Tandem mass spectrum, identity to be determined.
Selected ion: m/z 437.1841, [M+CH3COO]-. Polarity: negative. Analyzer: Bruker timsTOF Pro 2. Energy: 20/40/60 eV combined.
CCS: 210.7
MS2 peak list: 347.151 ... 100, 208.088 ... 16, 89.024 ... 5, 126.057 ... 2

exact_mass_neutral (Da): 378.1692. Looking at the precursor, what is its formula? C23H25N4O5-. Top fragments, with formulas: 347.151 C20H19N4O2-. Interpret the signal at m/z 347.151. C20H19N4O2-. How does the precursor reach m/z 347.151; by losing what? C3H6O3. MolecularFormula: C21H22N4O3. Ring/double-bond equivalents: 13. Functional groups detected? amide; benzene ring. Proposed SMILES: O=C(NC1CCOc2ccc(OCC)cc21)c1cn(-c2cccc(C)c2)nn1.
